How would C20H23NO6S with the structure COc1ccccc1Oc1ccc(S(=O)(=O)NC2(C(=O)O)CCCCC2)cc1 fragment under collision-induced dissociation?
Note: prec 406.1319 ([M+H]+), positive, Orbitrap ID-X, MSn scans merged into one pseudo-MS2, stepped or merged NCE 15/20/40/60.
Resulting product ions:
strong (>30%): 360.1258 98.0962
medium (5-30%): 263.0369 199.0753 184.0522 171.0809 128.0620 81.0698 79.0541 56.0494
weak (<5%): 156.0569 55.0541
